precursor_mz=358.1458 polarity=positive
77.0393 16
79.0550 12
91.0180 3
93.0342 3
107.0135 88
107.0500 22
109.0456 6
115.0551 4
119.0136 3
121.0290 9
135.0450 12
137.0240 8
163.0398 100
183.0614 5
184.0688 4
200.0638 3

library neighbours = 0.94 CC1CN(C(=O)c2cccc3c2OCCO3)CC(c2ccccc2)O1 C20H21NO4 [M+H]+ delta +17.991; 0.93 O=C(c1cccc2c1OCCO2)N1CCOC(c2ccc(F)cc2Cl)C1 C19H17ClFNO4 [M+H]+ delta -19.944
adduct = [M+H]+
candidate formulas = C20H20FNO4 (+2.5 ppm), C12H25ClFN5O2S (-4.6 ppm), C12H22ClF6N3 (-5.9 ppm), C16H22F2N3O2P (-9.1 ppm); 69 CHNOPSFCl formulas within 10 ppm
formula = C20H20FNO4
groups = amide, benzene ring, morpholine, aryl fluoride
smiles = Cc1cc(C2CN(C(=O)c3cccc4c3OCCO4)CCO2)ccc1F
name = 4-(2,3-dihydro-1,4-benzodioxine-5-carbonyl)-2-(4-fluoro-3-methylphenyl)morpholine
instrument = Bruker timsTOF Pro 2
collision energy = 60 eV
ccs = 185.1
